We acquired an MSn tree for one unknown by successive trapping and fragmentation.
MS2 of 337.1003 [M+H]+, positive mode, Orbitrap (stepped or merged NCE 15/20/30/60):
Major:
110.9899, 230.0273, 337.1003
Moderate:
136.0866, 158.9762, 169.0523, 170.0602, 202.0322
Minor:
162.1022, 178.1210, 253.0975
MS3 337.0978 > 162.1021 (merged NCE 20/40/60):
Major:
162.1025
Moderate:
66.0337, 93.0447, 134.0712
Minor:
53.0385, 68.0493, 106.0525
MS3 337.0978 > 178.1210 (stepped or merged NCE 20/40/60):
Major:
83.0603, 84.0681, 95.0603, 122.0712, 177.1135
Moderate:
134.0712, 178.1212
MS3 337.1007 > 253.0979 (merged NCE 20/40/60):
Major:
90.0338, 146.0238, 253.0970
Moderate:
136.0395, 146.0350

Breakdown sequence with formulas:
C19H17N2O2S+ -(C4H4S)-> C15H13N2O2+
Suggest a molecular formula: C19H16N2O2S
Structure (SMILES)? Cc1cccc(NC(=O)c2cccc(NC(=O)c3cccs3)c2)c1
